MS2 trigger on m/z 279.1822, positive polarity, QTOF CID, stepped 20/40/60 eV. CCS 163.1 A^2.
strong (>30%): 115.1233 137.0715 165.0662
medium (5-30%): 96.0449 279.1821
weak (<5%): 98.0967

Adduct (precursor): [M+H]+
What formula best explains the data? C14H22N4O2
Translate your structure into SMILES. Cc1nc(C)c(CC(=O)N2CC(C)NC(C)C2)c(=O)[nH]1
